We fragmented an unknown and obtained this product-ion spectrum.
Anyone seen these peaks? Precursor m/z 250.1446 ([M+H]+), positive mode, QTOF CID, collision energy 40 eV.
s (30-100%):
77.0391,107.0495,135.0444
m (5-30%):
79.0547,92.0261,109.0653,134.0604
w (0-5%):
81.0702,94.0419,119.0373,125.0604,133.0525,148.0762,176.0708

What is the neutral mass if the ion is [M+H]+? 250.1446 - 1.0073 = 249.1373 Da.
8 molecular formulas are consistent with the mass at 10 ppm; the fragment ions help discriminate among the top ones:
C14H19NO3 +3.3 ppm, 100%
C12H16FN5 -6.6 ppm, 20%
C9H20ClN5O +6.8 ppm, 43%
C7H16FN7O2 +9.5 ppm, 55%
The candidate C14H19NO3 wins on explained fragment intensity; error +3.3 ppm, RDBE 6.
Annotated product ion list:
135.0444 C8H7O2+, loss of C6H13NO; methylenedioxybenzyl or methoxybenzoyl
134.0604 C8H8NO+, loss of C6H12O2
109.0653 C7H9O+, loss of C7H11NO2
107.0495 C7H7O+, loss of C7H13NO2
94.0419 C6H6O+, loss of C8H14NO2
92.0261 C6H4O+, loss of C8H16NO2
79.0547 C6H7+, loss of C8H13NO3
77.0391 C6H5+, loss of C8H15NO3; phenyl
Likely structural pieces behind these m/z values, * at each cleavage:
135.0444 *C(=O)c1cccc(OC)c1
109.0653 *c1cccc(OC)c1
107.0495 *c1cccc(OC)c1
94.0419 *Oc1cccc(*)c1
Note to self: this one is COc1cccc(C(=O)NC2COCC2(C)C)c1, C14H19NO3.
